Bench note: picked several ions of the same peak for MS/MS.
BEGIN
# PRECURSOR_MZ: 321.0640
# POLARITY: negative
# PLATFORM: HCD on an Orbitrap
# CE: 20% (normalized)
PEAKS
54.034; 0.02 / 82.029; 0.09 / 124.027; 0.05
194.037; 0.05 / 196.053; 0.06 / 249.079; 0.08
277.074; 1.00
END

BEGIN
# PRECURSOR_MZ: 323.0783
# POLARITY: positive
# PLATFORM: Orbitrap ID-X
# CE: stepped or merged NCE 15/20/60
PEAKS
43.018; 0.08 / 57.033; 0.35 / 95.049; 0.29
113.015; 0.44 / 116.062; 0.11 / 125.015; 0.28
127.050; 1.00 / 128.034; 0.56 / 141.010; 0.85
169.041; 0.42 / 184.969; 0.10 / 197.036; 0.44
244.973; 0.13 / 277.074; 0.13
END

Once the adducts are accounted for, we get 322.0713 from 321.0640 as [M-H]-, 322.0710 from 323.0783 as [M+H]+.
Proposed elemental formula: C15H15ClN2O4. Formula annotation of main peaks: from the [M+H]+ precursor, 197.036 C10H10ClO2+; 141.010 C7H6ClO+; 128.034 C5H6NO3+; 127.050 C5H7N2O2+; 113.015 C6H6Cl+. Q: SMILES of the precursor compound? CCC(NC(=O)c1ncoc1C)(C(=O)O)c1ccc(Cl)cc1.
